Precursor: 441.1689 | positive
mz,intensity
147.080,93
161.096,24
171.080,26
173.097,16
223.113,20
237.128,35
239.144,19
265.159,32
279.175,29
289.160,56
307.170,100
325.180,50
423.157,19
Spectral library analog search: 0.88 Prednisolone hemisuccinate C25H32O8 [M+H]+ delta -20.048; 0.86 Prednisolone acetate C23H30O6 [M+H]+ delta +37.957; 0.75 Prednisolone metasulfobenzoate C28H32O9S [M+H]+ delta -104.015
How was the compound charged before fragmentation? [M+H]+
Possible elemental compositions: C12H31F2N6O3PS2 (+2.6 ppm), C18H34Cl2N4S2 (+3.2 ppm), C21H29O8P (+3.7 ppm); 117 CHNOPSFCl formulas within 5 ppm
Deduce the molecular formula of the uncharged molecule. C21H29O8P
MS2 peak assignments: 325.180 C21H25O3+; 307.170 C21H23O2+; 289.160 C21H21O+; 237.128 C17H17O+; 147.080 C10H11O+
Chemical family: Pregnane steroids
Structure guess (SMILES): CC12C=CC(=O)C=C1CCC1C2C(O)CC2(C)C1CCC2(O)C(=O)COP(=O)(O)O
What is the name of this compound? Prednisolone phosphate
Which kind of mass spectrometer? Orbitrap ID-X
Energy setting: 15% (normalized)
